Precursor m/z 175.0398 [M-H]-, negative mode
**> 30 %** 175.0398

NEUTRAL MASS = 176.0473
FORMULA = C10H8O3
PRECURSOR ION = C10H7O3-
INSTRUMENT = Orbitrap ID-X
COLLISION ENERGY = 20% (normalized)
